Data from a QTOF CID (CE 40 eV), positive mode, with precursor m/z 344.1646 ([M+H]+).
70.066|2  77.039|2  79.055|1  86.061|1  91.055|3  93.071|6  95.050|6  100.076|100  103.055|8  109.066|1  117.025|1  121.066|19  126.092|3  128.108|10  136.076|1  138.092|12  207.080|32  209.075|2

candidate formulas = C15H25N3O4S (+2.2 ppm), C20H22FNO3 (-3.1 ppm), C9H26N7O3PS (+5.2 ppm), C15H28ClF2NOS (+7.3 ppm); 51 CHNOPSFCl formulas within 10 ppm
formula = C15H25N3O4S
diagnostic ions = 100.076 = methylene-morpholinium
smiles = CC(CN1CCOCC1)NS(=O)(=O)N1CCCC1c1ccco1
name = 2-(furan-2-yl)-N-[1-(morpholin-4-yl)propan-2-yl]pyrrolidine-1-sulfonamide
